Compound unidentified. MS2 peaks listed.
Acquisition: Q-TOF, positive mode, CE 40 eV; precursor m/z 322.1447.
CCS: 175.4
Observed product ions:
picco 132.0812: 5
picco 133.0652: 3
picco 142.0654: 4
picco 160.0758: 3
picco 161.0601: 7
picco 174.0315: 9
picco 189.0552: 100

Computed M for [M+H]+: 322.1447 - 1.0073 = 321.1374
Searched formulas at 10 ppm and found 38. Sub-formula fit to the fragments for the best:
C17H20FNO4 -0.7 ppm, 100%
C8H22F2N5O4P -1.0 ppm, 91%
C20H19NO3 +2.9 ppm, 100%
C10H17F2N7O3 +4.1 ppm, 91%
C17H23NO3S -7.6 ppm, 100%
Parsimony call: C20H19NO3 (+2.9 ppm, RDBE 12) beats C17H20FNO4, which covers the fragments equally but needs more heteroatom kinds.
Diagnostic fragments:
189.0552 C11H9O3+, loss of C9H11N
161.0601 C10H9O2+, loss of C10H11NO
142.0654 C10H8N+, loss of C10H12O3
133.0652 C9H9O+, loss of C11H11NO2
132.0812 C9H10N+, loss of C11H10O3
Putative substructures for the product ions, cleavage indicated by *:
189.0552 *C(=O)c1c(C)oc2ccc(OC)cc12
161.0601 *c1c(C)oc2ccc(OC)cc12
133.0652 *c1ccc2oc(C)c(*)c2c1
132.0812 *N1c2ccccc2CC1C
These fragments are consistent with 1-(5-methoxy-2-methyl-1-benzofuran-3-carbonyl)-2-methyl-2,3-dihydro-1H-indole, C20H19NO3 (COc1ccc2oc(C)c(C(=O)N3c4ccccc4CC3C)c2c1).
